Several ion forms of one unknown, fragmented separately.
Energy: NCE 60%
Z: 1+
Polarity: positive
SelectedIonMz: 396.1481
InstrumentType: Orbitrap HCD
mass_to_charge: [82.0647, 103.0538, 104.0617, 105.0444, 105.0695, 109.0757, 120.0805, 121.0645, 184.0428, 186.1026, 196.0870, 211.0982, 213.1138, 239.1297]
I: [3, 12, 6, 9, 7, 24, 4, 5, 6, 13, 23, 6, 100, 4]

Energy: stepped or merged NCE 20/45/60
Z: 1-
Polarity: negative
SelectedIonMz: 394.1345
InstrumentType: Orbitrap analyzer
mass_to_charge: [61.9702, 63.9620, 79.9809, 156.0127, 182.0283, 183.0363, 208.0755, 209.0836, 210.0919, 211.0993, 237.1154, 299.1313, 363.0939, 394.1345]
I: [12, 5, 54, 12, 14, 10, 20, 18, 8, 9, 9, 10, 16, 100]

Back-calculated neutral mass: 395.1408 from 396.1481 as [M+H]+, 395.1418 from 394.1345 as [M-H]-.
Question: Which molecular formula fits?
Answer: C20H21N5O2S
Question: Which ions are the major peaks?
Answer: from the [M+H]+ precursor, 196.0870 C12H10N3+, 184.0428 C8H10NO2S+, 105.0695 C8H9+, 104.0617 C8H8+, 103.0538 C8H7+
Question: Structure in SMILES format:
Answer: CC(Nc1nc(-c2cccnc2)nc2c1CCC2)c1cccc(S(N)(=O)=O)c1
